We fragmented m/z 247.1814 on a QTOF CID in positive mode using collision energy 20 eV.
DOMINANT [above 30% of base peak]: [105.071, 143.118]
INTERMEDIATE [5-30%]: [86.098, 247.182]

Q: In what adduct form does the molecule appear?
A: [M+H]+
Q: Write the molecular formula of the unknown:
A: C15H22N2O
Q: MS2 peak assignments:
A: 143.118 C7H15N2O+; 105.071 C8H9+; 86.098 C5H12N+
Q: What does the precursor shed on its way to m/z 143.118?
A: C8H8
Q: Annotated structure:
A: CNC(=O)N(CC1CCC1)C(C)c1ccccc1
